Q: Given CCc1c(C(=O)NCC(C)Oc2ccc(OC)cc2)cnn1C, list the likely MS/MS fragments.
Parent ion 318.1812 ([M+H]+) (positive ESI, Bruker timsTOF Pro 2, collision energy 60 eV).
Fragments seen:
(68.050 12) [C4H6N+]
(80.050 12) [C5H6N+]
(82.029 18) [C4H4NO+]
(82.066 14)
(83.061 13) [C4H7N2+]
(92.050 40) [C6H6N+]
(94.053 10) [C5H6N2+]
(95.061 10) [C5H7N2+]
(96.045 5)
(107.061 12) [C6H7N2+]
(108.066 9)
(109.076 56) [C6H9N2+]
(121.040 12) [C6H5N2O+]
(122.048 15) [C6H6N2O+]
(123.092 6)
(135.056 50) [C7H7N2O+]
(137.071 100) [C7H9N2O+]
(138.069 26) [C8H10O2+]
(152.082 14) [C7H10N3O+]
Collision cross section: 174.1
